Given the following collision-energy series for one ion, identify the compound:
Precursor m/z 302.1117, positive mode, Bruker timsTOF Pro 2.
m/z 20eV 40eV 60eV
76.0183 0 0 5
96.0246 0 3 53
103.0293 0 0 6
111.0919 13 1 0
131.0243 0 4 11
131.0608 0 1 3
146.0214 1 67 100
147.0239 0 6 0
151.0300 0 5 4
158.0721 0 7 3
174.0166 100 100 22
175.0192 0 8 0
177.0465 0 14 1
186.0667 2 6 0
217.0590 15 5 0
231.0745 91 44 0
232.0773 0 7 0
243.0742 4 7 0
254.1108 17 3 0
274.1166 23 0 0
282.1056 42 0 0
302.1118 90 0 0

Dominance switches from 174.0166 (C7H3F3NO+) to 146.0214 (C6H3F3N+) across the collision energy range.
Which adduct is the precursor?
[M+H]+
Formula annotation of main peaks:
282.1056 C13H14F2N3O2+, 274.1166 C12H15F3N3O+, 231.0745 C10H10F3N2O+, 217.0590 C9H8F3N2O+, 174.0166 C7H3F3NO+, 146.0214 C6H3F3N+, 131.0243 C7H3N2O+, 111.0919 C6H11N2+
MolecularFormula:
C13H14F3N3O2
Structure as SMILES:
CC1C(=O)N(C)CCN1C(=O)c1cccnc1C(F)(F)F
